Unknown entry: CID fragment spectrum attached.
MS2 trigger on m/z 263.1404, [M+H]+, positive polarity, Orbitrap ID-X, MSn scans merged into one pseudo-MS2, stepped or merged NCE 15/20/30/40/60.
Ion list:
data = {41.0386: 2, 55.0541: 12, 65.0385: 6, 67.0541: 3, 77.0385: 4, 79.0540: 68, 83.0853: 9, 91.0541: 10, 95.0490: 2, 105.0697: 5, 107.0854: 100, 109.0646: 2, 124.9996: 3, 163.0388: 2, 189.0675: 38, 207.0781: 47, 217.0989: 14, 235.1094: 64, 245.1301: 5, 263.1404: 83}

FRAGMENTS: 235.1094 C10H20O4P+; 107.0854 C8H11+; 79.0540 C6H7+
FORMULA: C12H23O4P
GROUPS: ketone
SMILES: P(=O)(CC(=O)C1CCCCC1)(OCC)OCC
